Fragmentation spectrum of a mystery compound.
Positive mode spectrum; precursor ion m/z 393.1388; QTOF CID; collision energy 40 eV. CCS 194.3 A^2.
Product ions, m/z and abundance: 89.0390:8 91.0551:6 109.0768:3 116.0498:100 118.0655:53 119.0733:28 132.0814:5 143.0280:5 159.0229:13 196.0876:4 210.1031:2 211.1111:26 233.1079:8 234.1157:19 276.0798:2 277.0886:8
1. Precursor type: [M+H]+
2. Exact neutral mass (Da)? 392.1307
3. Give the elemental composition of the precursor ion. C21H21N4O2S+
4. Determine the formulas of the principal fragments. 196.0876 C12H10N3+, 143.0280 C5H7N2OS+, 119.0733 C8H9N+, 118.0655 C8H8N+, 116.0498 C8H6N+, 91.0551 C7H7+, 89.0390 C7H5+
5. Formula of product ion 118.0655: C8H8N+
6. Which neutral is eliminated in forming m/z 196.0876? C9H11NO2S
7. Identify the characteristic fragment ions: 91.0551 = benzyl/tropylium
8. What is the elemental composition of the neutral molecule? C21H20N4O2S
9. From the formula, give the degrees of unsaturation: 14
10. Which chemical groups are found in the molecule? aniline nitrogen, nitrile, sulfonamide, benzene ring, pyrazole
11. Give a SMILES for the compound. Cc1nn(Cc2ccc(C#N)cc2)c(C)c1S(=O)(=O)N1CCc2ccccc21
